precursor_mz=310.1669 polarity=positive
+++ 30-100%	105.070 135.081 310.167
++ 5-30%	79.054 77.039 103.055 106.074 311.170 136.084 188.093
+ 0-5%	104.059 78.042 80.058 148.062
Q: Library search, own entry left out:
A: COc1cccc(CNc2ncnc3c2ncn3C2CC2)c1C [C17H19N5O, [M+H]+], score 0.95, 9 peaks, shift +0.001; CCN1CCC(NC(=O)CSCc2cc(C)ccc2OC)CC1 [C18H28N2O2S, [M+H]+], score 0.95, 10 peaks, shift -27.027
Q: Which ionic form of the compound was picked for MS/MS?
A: [M+H]+
Q: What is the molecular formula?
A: C17H19N5O
Q: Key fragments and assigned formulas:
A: 135.081 C9H11O+; 105.070 C8H9+; 79.054 C6H7+
Q: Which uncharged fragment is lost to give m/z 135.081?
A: C8H9N5
Q: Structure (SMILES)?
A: C1(n2cnc3c(NCc4cccc(C)c4OC)ncnc32)CC1
Q: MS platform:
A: Bruker timsTOF Pro 2
Q: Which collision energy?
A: stepped 20/40/60 eV
Q: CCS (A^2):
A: 173.6
